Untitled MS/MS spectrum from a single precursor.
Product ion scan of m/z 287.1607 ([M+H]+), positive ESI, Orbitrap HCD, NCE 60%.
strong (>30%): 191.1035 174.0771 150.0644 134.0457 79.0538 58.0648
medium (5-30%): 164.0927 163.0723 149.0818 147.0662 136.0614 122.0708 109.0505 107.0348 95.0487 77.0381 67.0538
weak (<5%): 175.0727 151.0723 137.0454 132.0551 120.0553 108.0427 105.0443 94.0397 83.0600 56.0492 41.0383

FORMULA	C14H18N6O
SMILES	Nc1nc(NC2CC2)c2ncn(C3C=CC(CO)C3)c2n1
NAME	abacavir
